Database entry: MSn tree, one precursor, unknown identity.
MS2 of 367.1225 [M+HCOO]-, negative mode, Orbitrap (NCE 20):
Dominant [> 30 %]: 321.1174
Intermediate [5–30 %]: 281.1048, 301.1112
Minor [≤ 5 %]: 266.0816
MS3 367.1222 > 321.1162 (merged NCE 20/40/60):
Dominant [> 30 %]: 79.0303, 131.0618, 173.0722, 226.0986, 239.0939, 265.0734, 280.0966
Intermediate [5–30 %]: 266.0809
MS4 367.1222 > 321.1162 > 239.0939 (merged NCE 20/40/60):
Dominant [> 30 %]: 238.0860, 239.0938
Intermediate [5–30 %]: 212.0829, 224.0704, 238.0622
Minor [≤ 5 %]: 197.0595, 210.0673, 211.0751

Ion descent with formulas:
C16H17F2N4O4- -(CH2O2)-> C15H15F2N4O2- -(C2H4F2O)-> C13H11N4O-
{"formula": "C15H16F2N4O2", "smiles": "CC(=O)Nc1cc(C(=O)Nc2cnn(C)c2C(F)F)ccc1C", "name": "N-[5-(difluoromethyl)-1-methyl-1H-pyrazol-4-yl]-3-acetamido-4-methylbenzamide"}
